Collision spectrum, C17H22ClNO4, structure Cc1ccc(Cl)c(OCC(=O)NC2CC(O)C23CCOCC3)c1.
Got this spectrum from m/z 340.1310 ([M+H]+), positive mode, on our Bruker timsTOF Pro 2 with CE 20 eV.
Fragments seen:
#m/z,I(rel)
105.0703,41
123.0809,100
155.0261,20
200.0476,75
292.1108,20
322.1214,39
340.1315,70
